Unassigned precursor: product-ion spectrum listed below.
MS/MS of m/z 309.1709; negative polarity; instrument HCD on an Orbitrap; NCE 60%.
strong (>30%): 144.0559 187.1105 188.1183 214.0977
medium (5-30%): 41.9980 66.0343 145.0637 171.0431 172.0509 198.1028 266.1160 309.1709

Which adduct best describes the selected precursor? [M-H]-
Neutral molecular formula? C18H22N4O
Elucidated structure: CC(C)Cc1nc2ccc(NC(=O)C(C)n3cccc3)cc2[nH]1
